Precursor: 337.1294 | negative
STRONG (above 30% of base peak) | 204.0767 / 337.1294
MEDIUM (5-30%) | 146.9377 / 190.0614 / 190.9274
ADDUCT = [M-H]-
NEUTRAL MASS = 338.1379
FORMULA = C18H18N4O3
PRECURSOR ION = C18H17N4O3-
SMILES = CCc1nnc(-c2ccc(=O)n(CC(=O)Nc3ccc(C)cc3)c2)o1
NAME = 2-[5-(5-ETHYL-1,3,4-OXADIAZOL-2-YL)-2-OXO-1,2-DIHYDROPYRIDIN-1-YL]-N-(4-METHYLPHENYL)ACETAMIDE
INSTRUMENT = Orbitrap ID-X
COLLISION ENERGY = 20% (normalized)
